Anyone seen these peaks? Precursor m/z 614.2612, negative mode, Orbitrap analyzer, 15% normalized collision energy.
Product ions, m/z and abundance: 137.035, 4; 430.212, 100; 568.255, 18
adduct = [M+HCOO]-
formula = C32H35N5O5
groups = amide, methoxy, nitro, urea, benzene ring, indole
smiles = COc1ccc(C2(CNC(=O)C(Cc3c[nH]c4ccccc34)NC(=O)Nc3ccc([N+](=O)[O-])cc3)CCCCC2)cc1
name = ML-18
